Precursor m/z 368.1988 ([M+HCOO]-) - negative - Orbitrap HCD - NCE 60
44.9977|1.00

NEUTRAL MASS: 323.2009
FORMULA: C17H26FN3O2
PRECURSOR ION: C18H27FN3O4-
SMILES: CN(CCNC(=O)NCC(O)c1cccc(F)c1)C1CCCC1
